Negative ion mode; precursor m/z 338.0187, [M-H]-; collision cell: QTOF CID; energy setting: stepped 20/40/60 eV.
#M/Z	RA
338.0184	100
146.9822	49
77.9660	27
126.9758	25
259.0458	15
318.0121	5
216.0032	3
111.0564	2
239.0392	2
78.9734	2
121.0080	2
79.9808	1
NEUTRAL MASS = 339.0256
FRAGMENTS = 318.0121 C11H10ClFN3O3S-; 259.0458 C11H10ClF2N2O-; 146.9822 C6H2ClF2-; 126.9758 C6HClF-; 77.9660 NO2S-
FORMULA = C11H12ClF2N3O3S
SMILES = NS(=O)(=O)N1CCN(C(=O)c2cc(F)c(Cl)cc2F)CC1
